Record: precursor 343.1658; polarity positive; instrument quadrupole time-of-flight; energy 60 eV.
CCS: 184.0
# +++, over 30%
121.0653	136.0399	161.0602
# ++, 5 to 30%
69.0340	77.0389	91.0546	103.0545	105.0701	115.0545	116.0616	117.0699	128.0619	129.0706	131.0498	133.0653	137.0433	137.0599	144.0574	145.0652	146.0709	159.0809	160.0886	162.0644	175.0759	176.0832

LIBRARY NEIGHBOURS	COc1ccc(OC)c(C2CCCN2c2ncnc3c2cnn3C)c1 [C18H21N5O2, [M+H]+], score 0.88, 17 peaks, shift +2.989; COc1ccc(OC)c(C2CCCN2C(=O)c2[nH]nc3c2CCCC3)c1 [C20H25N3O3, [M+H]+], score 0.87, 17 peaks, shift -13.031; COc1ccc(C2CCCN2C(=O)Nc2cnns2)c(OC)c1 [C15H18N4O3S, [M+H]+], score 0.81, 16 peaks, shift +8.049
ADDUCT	[M+NH4]+
NEUTRAL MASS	325.1314
CANDIDATE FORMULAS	C12H25ClN3O3P (-0.7 ppm), C19H19NO4 (+1.7 ppm), C16H20FNO5 (-1.8 ppm), C12H16F5N5 (-1.9 ppm), C9H17F2N7O4 (+3.0 ppm); 44 CHNOPSFCl formulas within 10 ppm
FORMULA	C19H19NO4
FRAGMENTS	161.0602 C10H9O2+; 145.0652 C10H9O+; 136.0399 C7H6NO2+; 121.0653 C8H9O+; 91.0546 C7H7+
RDBE	11
SMILES	CC(C)Oc1ccc(C(=O)O)cc1NC(=O)C1Cc2ccccc21
